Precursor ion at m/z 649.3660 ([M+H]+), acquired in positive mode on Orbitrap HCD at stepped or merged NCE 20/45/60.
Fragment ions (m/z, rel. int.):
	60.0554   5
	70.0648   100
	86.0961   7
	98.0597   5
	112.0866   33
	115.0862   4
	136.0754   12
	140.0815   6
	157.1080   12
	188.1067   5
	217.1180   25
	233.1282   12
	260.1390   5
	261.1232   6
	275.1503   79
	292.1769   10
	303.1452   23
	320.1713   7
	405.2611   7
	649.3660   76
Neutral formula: C30H48N8O8. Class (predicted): Organic Polymers > Polypeptides. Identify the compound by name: proctolin. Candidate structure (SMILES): CC(C)CC(NC(=O)C(Cc1ccc(O)cc1)NC(=O)C(N)CCCN=C(N)N)C(=O)N1CCCC1C(=O)NC(C(=O)O)C(C)O.
